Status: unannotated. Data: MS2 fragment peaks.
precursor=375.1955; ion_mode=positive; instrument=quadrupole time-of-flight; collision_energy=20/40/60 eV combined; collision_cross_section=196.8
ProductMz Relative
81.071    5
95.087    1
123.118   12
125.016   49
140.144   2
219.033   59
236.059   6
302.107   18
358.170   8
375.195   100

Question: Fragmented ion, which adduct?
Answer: [M+H]+
Question: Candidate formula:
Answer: C20H27ClN4O
Question: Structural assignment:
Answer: C(=O)(NC1CC(C)(C)NC(C)(C)C1)c1cnn(Cc2ccccc2Cl)c1
